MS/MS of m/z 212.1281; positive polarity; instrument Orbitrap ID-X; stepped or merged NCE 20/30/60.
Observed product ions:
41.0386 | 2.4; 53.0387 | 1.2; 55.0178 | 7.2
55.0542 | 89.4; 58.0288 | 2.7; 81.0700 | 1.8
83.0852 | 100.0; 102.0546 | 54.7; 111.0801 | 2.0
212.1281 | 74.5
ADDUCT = [M+H]+
FORMULA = C11H17NO3
SMILES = O=C(O)C1CN(C(=O)C2CCCCC2)C1
